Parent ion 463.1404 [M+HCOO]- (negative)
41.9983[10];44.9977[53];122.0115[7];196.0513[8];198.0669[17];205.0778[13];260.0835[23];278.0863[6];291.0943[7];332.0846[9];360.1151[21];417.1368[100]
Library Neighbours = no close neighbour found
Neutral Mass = 418.1441
Candidate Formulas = C18H27F5OS2 (-0.4 ppm), C13H23ClN10O2S (+1.7 ppm), C23H19FN4O3 (-4.6 ppm); 102 CHNOPSFCl formulas within 5 ppm
Formula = C23H19FN4O3
Neutral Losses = CH2O2 (formic acid from the adduct) to 417.1368
Diagnostic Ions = 41.9983 = cyanate
Smiles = C#CCNC(=O)c1cccc(-c2noc(C3CC(=O)N(C)C3c3ccc(F)cc3)n2)c1
Instrument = Orbitrap ID-X, MSn scans merged into one pseudo-MS2
Collision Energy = stepped or merged NCE 15/20/40/60
